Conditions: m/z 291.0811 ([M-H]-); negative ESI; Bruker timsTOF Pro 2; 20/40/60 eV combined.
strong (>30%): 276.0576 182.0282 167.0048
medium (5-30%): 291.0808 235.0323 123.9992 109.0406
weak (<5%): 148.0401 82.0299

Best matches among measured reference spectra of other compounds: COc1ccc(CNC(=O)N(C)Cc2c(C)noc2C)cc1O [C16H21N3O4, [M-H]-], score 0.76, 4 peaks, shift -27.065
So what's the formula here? C14H16N2O3S
Formula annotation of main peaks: 276.0576 C13H12N2O3S-; 182.0282 C8H8NO2S-; 167.0048 C7H5NO2S-; 123.9992 C6H4OS-; 109.0406 C5H5N2O-
Which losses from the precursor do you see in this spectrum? CH3 (a methyl radical) to 276.0576
What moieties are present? amide, benzene ring
Structure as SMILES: Cc1noc(C)c1CNC(=O)c1ccc(S(C)=O)cc1
